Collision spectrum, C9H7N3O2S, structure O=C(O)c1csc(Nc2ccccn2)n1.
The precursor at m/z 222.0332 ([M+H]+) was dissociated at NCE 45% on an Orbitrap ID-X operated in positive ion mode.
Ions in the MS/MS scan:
mass      rel_int   assignment
105.0448  100.0
176.0281  35.7      C8H6N3S+
96.0445   15.2
71.9903   10.1
222.0338  8.7       C9H8N3O2S+
136.0093  8.1
44.9794   2.4
62.0060   2.2
